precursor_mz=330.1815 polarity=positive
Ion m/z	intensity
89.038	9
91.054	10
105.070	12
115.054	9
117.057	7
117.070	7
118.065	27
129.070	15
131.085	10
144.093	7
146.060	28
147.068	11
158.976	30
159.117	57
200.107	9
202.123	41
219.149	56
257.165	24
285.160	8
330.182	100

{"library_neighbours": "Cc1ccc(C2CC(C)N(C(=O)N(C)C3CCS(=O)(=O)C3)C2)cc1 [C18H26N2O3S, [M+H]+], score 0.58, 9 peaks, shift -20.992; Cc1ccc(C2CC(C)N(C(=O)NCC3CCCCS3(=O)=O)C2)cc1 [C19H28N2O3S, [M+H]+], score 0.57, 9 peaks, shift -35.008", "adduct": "[M+H]+", "neutral_mass": "329.1739", "candidate_formulas": "C10H25ClFN7O2 (0.0 ppm), C18H23N3O3 (+0.9 ppm), C12H29Cl2N5O (-2.1 ppm), C15H30ClF2NS (-4.0 ppm); 18 CHNOPSFCl formulas within 5 ppm", "formula": "C18H23N3O3", "fragments": "219.149 C13H19N2O+; 202.123 C13H16NO+; 159.117 C12H15+; 146.060 C9H8NO+; 118.065 C8H8N+", "smiles": "NCCCCCc1cccc2c1CN(C1CCC(=O)NC1=O)C2=O", "name": "Lenalidomide-C5-NH2", "instrument": "Orbitrap ID-X, MSn scans merged into one pseudo-MS2", "collision_energy": "stepped or merged NCE 20/30/40/45/60"}
